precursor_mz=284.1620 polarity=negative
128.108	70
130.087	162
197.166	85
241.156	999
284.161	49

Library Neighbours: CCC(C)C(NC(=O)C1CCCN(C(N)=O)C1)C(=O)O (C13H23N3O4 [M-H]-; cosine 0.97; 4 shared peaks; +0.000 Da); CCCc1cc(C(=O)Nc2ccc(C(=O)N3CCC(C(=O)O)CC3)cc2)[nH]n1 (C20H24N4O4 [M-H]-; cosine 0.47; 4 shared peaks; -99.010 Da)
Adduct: [M-H]-
Candidate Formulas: C13H23N3O4 (+1.5 ppm), C10H24FN3O5 (-2.5 ppm), C13H23F4NO (-8.1 ppm); 12 CHNOPSFCl formulas within 10 ppm
Formula: C13H23N3O4
Fragments: 241.156 C12H21N2O3-, 197.166 C11H21N2O-, 130.087 C6H12NO2-, 128.108 C7H14NO-
Rdbe: 4
Smiles: C1(C(=O)NC(CC(C)C)C(=O)O)CCCN(C(N)=O)C1
Instrument: Bruker timsTOF Pro 2
Collision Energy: 20/40/60 eV combined
Ccs: 169.7
